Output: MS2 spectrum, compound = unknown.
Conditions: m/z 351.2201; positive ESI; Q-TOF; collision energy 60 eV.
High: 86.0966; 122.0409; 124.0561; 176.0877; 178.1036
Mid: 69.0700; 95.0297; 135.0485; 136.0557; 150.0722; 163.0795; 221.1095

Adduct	[M+H]+
Formula	C18H27FN4O2
Rdbe	7
Groups	amide; aniline nitrogen; urea; benzene ring; pyrrolidine; aryl fluoride
Smiles	c1(N2CCC(CNC(=O)NC(C(N)=O)C(C)(C)C)C2)ccc(F)cc1
